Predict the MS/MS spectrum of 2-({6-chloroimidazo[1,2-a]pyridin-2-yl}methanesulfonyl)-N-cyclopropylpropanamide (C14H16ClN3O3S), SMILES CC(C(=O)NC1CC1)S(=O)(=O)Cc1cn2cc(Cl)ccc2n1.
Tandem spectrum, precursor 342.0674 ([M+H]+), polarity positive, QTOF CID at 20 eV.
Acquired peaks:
Big peaks [over 30%]: 165.0223 [C8H6ClN2+], 285.0102 [C11H10ClN2O3S+], 342.0680 [C14H17ClN3O3S+] | Mid-size peaks [5 to 30%]: 221.0484 | Small peaks [up to 5%]: 193.0536
CCS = 175.9
